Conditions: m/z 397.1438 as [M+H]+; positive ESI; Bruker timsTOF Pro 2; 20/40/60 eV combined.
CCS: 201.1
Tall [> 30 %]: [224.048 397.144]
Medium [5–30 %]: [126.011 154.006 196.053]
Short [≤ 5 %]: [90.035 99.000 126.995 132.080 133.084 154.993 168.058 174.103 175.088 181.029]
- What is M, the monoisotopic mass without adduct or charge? 396.1353
- Deduce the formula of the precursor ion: C21H22ClN4O2+
- MS2 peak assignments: 196.053 C10H11ClNO+; 154.006 C7H5ClNO+; 126.011 C6H5ClN+
- Formula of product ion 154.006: C7H5ClNO+
- Loss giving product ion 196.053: C11H11N3O
- Molecular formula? C21H21ClN4O2
- Substructure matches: amide; benzene ring; pyrazole; aryl chloride
- Top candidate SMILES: Cc1cc(NC(=O)c2cc(NC(=O)C(C)C)ccc2Cl)n(-c2ccccc2)n1
